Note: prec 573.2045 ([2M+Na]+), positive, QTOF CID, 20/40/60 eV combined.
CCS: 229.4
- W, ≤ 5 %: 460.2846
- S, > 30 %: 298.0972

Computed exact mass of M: 275.1070
What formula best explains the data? C14H14FN3O2
